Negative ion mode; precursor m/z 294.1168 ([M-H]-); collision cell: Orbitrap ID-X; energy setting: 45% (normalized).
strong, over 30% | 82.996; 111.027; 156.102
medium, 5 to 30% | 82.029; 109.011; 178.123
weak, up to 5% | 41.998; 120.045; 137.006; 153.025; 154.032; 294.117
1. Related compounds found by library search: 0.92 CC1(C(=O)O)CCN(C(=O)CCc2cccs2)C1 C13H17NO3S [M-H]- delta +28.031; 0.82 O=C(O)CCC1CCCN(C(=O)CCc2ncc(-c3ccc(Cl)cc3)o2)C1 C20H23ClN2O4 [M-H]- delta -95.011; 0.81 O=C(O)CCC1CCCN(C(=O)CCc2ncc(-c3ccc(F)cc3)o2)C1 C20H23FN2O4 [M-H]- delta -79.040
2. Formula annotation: C15H21NO3S
3. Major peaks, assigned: 178.123 C11H16NO-; 156.102 C8H14NO2-; 154.032 C7H8NOS-; 111.027 C6H7S-; 109.011 C6H5S-; 82.996 C4H3S-; 82.029 C4H4NO-
4. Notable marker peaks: 41.998 = cyanate
5. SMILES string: O=C(O)CCC1CCN(C(=O)CCc2cccs2)CC1
